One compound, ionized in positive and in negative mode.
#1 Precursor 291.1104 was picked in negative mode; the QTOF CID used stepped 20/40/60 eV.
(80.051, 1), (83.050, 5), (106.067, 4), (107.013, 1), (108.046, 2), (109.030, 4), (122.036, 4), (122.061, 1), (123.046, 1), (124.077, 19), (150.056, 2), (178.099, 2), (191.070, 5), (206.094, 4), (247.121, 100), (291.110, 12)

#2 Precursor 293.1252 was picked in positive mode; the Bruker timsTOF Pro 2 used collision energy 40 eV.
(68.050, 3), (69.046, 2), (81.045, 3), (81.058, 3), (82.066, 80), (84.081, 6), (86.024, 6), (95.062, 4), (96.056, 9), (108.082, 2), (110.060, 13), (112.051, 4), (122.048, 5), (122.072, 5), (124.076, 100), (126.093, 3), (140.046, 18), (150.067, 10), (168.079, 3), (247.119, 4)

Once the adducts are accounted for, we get 292.1177 from 291.1104 as [M-H]-; 292.1179 from 293.1252 as [M+H]+.
What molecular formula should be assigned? C13H16N4O4. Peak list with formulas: from the [M+H]+ precursor, 150.067 C7H8N3O+; 140.046 C5H6N3O2+; 124.076 C7H10NO+; 110.060 C6H8NO+; 82.066 C5H8N+. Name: 2-{4-[2-(3,5-dimethyl-1,2-oxazol-4-yl)propanamido]-1H-pyrazol-1-yl}acetic acid. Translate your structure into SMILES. Cc1noc(C)c1C(C)C(=O)Nc1cnn(CC(=O)O)c1.
